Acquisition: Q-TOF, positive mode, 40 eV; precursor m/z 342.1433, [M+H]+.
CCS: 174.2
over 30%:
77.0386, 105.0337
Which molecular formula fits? C16H18F3N3O2
Major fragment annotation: 105.0337 C7H5O+, 77.0386 C6H5+
Rings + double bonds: 8
SMILES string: CC(C)C(NC(=O)c1ccccc1)c1nc(CCC(F)(F)F)no1
Record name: N-[(1S)-2-methyl-1-[3-(3,3,3-trifluoropropyl)-1,2,4-oxadiazol-5-yl]propyl]benzamide
